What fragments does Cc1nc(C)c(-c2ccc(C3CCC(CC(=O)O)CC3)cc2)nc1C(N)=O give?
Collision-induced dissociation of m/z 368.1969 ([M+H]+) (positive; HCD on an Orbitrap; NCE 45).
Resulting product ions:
183.0920 999 C12H11N2+
81.0696 871 C6H9+
95.0853 271 C7H11+
323.1767 179 C20H23N2O2+
368.1984 171 C21H26N3O3+
129.0698 164 C10H9+
79.0540 157 C6H7+
195.0919 155 C13H11N2+
